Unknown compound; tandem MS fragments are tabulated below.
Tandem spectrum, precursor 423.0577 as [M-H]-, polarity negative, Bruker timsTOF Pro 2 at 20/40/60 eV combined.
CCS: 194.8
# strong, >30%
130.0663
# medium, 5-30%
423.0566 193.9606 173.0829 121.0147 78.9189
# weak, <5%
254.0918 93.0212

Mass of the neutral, [M-H]- basis: 423.0577 + 1.0073 = 424.0650 Da
Allowing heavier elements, C19H17BrN6O fits at +0.6 ppm (RDBE 14).
Annotated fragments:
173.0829 C9H9N4-, loss of C10H7BrN2O
78.9189 Br-, loss of C19H16N6O; bromide
Substructures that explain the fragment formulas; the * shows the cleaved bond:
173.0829 *n1nnc(Cc2ccc(C)cc2)n1
Formula C19H17BrN6O - structure Cc1ccc(Cc2nnn(Cc3nc(Cc4cccc(Br)c4)no3)n2)cc1.
